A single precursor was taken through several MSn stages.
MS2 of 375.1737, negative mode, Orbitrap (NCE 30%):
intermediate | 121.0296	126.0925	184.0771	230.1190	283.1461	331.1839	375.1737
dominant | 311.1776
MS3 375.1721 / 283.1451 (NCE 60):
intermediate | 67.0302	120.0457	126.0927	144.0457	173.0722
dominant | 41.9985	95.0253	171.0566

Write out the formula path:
C20H24FN2O4-, minus C3H5FO2 gives C17H19N2O2-
ADDUCT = [M-H]-
FORMULA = C20H25FN2O4
SMILES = O=C(O)c1ccc(C(=O)N2CCC(NC(=O)C3CCCCC3)CC2)c(F)c1
